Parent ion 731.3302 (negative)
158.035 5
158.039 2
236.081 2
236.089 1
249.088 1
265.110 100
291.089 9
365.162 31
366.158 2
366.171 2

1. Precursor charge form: [2M-H]-
2. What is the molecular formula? C20H22N4O3
3. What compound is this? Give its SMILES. CC(C)(C)OC(=O)NCc1ccc(C(=O)Nc2cccc3cn[nH]c23)cc1
4. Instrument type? Bruker timsTOF Pro 2
5. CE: 60 eV
6. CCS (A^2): 269.0
